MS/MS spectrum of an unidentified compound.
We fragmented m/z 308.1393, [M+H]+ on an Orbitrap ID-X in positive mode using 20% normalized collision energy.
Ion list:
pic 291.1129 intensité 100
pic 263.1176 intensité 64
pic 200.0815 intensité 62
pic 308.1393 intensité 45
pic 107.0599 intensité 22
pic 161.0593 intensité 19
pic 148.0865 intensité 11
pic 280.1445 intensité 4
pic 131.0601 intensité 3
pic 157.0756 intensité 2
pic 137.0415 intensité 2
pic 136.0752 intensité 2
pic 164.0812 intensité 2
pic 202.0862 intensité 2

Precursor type [M+H]+; M(neutral) = 308.1393 - 1.0073 = 307.1320 Da.
17 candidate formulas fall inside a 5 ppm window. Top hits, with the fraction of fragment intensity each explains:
C18H17N3O2 -0.2 ppm, 99%
C9H19FN7O2P -0.5 ppm, 98%
C8H15F2N9O2 +1.1 ppm, 98%
C15H18FN3O3 -3.9 ppm, 99%
Equal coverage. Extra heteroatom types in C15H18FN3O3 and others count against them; C18H17N3O2 stands (-0.2 ppm, RDBE 12).
The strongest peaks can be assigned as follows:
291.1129 C18H15N2O2+, loss of ammonia (H3N)
263.1176 C17H15N2O+, loss of formamide (or NH3 + CO) (CH3NO)
200.0815 C11H10N3O+, loss of C7H8O
148.0865 C8H10N3+, loss of C10H8O2
107.0599 C6H7N2+, loss of C12H11NO2
Pieces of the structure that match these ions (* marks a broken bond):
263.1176 *CC1=C(*)C(c2ccc(OC)cc2)Nc2ccccc2N1
200.0815 *C1Nc2ccccc2NC2=C1C(=O)NC2
107.0599 *Nc1ccccc1N*
Structure: COc1ccc(C2Nc3ccccc3NC3=C2C(=O)NC3)cc1 (C18H17N3O2).
What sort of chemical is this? Benzodiazepines
